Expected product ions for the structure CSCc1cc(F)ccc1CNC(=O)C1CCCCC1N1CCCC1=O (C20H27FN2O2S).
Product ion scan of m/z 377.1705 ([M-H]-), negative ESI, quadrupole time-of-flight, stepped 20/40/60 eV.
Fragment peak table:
m/z (Th) = 84.0464; 124.0763; 209.1298; 246.1304; 329.1673; 331.1838; 343.1829; 362.1476; 377.1710
Int. = 46; 4; 53; 3; 9; 92; 24; 19; 100
ann = C4H6NO-; C7H10NO-; C11H17N2O2-; C15H17FNO-; C19H22FN2O2-; C19H24FN2O2-; -; C19H23FN2O2S-; C20H26FN2O2S-
CCS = 187.7
